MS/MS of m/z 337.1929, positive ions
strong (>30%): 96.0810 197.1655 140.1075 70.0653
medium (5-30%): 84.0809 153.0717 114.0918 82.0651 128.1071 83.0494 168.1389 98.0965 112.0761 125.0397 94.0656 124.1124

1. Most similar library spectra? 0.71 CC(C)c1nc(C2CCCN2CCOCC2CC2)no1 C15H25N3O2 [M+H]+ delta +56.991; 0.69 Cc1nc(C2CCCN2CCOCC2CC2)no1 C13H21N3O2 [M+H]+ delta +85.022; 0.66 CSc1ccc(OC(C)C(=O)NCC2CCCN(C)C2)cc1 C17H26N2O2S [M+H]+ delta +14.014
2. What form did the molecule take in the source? [M+H]+
3. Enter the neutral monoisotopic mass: 336.1849
4. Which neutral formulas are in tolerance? C18H25FN2O3 (+2.1 ppm), C16H30FO4P (-2.8 ppm), C23H25FO (-9.9 ppm), C17H33ClO2S (-10.0 ppm); 33 CHNOPSFCl formulas within 10 ppm
5. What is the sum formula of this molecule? C18H25FN2O3
6. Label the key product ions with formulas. 197.1655 C11H21N2O+, 140.1075 C8H14NO+, 96.0810 C6H10N+
7. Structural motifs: amide; secondary amine; benzene ring; aryl fluoride
8. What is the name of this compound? 2-(4-fluorophenoxy)-2-methyl-1-{3-[(oxan-4-yl)amino]azetidin-1-yl}propan-1-one
9. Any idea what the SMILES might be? CC(C)(Oc1ccc(F)cc1)C(=O)N1CC(NC2CCOCC2)C1
10. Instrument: Bruker timsTOF Pro 2
11. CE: 40 eV
12. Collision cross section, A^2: 175.4
